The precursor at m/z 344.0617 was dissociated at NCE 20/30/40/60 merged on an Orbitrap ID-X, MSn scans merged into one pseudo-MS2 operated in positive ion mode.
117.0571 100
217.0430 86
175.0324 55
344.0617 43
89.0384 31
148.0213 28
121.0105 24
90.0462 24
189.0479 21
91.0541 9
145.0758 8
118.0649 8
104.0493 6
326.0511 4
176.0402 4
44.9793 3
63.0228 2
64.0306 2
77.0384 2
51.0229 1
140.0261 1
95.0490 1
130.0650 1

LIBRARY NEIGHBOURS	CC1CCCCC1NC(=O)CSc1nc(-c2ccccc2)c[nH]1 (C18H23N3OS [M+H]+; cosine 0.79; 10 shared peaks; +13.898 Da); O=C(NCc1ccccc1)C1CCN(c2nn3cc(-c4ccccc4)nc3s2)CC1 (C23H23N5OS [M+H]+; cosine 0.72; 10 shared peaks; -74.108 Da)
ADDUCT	[M+H]+
NEUTRAL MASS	343.0546
FORMULA	C17H14ClN3OS
SMILES	O=C(CSc1ncc(-c2ccccc2)[nH]1)Nc1cccc(Cl)c1
